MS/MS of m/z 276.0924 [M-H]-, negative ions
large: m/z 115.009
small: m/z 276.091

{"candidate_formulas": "C12H15N5OS (-0.2 ppm), C13H21Cl2NO (-1.2 ppm), C13H16N3O2P (+6.0 ppm), C9H13F6N3 (-6.1 ppm), C12H20FNOS2 (+9.5 ppm); 25 CHNOPSFCl formulas within 10 ppm", "formula": "C12H15N5OS", "smiles": "Cc1cccc(NC(=O)CSc2nnnn2C)c1C", "instrument": "Bruker timsTOF Pro 2", "collision_energy": "20 eV", "ccs": "163.7"}
